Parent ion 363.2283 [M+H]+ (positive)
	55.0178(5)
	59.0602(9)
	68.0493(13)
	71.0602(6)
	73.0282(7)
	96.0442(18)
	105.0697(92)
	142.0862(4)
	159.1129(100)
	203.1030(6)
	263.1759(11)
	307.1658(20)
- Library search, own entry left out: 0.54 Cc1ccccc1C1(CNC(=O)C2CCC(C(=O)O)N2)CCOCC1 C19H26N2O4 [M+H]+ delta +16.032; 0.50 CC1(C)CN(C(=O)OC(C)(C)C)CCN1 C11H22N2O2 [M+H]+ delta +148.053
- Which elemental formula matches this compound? C20H30N2O4
- Can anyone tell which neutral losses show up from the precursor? C4H8 (butene) to 307.1658
- Proposed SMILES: CCOC(=O)C1CN(C(=O)OC(C)(C)C)CC1NC(C)c1ccccc1
- Which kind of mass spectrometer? Orbitrap ID-X, MSn scans merged into one pseudo-MS2
- CE: NCE 15/20/40/60 merged
